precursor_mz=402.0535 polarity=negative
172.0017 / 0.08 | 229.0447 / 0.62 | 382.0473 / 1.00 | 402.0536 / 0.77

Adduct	[M-H]-
Neutral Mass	403.0602
Candidate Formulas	C19H12F3N3O2S (+1.4 ppm), C18H10N7O3P (+6.2 ppm), C13H13Cl2F2N9 (-7.8 ppm); 224 CHNOPSFCl formulas within 10 ppm
Formula	C19H12F3N3O2S
Precursor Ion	C19H11F3N3O2S-
Smiles	Cc1nc(-c2ccco2)nc2sc(C(=O)Nc3ccc(F)c(F)c3F)c(C)c12
Instrument	Bruker timsTOF Pro 2
Collision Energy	20 eV
Ccs	191.5
